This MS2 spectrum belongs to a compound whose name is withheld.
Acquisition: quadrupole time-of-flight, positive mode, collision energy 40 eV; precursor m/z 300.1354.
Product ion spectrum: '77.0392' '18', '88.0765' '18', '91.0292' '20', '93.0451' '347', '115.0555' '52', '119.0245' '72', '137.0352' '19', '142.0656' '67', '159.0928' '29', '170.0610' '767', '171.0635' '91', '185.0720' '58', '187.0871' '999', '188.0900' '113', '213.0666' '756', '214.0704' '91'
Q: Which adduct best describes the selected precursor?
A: [M+H]+
Q: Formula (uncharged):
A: C16H17N3O3
Q: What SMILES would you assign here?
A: O=C(Nc1cccc(Oc2ccccc2)n1)NC1CC(O)C1
